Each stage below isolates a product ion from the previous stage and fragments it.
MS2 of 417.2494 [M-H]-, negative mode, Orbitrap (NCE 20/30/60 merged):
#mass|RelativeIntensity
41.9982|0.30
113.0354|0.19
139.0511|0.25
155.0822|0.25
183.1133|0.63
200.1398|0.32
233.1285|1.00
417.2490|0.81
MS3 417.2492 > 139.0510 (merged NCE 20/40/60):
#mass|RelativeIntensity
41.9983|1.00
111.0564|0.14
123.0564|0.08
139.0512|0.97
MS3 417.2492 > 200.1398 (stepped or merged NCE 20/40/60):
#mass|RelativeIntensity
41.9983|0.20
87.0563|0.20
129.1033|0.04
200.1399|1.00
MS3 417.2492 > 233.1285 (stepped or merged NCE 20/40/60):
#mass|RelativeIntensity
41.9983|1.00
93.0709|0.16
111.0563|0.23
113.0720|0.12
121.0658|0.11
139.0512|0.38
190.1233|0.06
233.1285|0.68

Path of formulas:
C22H33N4O4- -(C16H26N2O2)-> C6H7N2O2-
C22H33N4O4- -(C13H15NO2)-> C9H18N3O2-
C22H33N4O4- -(C9H16N2O2)-> C13H17N2O2-
1. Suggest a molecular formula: C22H34N4O4
2. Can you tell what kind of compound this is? Carboxylic acids and derivatives / Amino acids, peptides, and analogues
3. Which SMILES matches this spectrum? CC=CC=CC=CC(=O)N(C)C(C(=O)NC(C)C(=O)N1CCCC1C(N)=O)C(C)C
